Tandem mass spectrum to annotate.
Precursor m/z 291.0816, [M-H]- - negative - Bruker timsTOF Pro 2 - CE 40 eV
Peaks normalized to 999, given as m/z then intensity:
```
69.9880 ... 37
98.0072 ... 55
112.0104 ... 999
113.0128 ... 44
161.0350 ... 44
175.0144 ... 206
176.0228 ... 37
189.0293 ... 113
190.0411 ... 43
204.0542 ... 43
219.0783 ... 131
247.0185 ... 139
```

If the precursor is [M-H]-, then M = 291.0816 + 1.0073 = 292.0889 Da.
Elemental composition C14H16N2O3S (+2.4 ppm, RDBE 8), picked from 46 formulas within 10 ppm.
Fragment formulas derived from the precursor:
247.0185 C11H7N2O3S-, loss of C3H8
112.0104 C4H4N2S-, loss of C10H11O3
98.0072 C4H4NS-, loss of C10H11NO3
In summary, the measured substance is CCOc1cc(C(=O)Nc2nc(C)cs2)ccc1OC, of composition C14H16N2O3S.
